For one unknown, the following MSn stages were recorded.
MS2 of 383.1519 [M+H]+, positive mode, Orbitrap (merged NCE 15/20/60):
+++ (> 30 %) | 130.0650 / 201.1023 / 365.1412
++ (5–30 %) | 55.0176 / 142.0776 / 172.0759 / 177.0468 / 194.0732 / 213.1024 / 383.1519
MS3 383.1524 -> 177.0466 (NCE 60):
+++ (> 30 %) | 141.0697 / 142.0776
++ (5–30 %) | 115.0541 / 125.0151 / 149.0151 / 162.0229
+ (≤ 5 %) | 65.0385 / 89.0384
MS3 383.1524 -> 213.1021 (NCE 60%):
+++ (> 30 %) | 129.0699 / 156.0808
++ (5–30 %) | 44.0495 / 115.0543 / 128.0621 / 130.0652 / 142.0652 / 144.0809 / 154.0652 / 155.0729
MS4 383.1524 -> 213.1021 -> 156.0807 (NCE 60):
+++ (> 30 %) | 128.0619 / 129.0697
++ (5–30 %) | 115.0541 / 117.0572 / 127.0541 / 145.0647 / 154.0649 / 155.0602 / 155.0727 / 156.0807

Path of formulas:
C22H24ClN2O2+ -(C11H14N2O2)-> C11H10Cl+
C22H24ClN2O2+ -(C9H11ClO)-> C13H13N2O+ -(C2H3NO)-> C11H10N+
- Best-fit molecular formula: C22H23ClN2O2
- Structure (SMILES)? O=C(CCc1c[nH]c2ccccc12)N1CCC(O)(c2ccc(Cl)cc2)CC1
